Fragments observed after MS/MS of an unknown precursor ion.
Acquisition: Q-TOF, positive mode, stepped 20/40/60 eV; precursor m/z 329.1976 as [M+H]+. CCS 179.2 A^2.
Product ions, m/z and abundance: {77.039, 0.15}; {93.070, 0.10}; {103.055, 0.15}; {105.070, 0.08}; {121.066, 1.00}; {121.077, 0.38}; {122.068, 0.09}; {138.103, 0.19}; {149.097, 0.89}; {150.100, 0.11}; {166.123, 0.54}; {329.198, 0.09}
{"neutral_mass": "328.1899", "precursor_ion": "C18H25N4O2+", "fragments": "166.123 C10H16NO+, 149.097 C10H13O+, 138.103 C7H12N3+, 121.077 C7H9N2+, 121.066 C8H9O+", "diagnostic_ions": "77.039 = phenyl", "formula": "C18H24N4O2", "rdbe": "9", "groups": "urea; benzene ring; pyrazole", "smiles": "C1Cc2cn[nH]c2CC1NC(=O)NCCc1ccccc1OCC"}
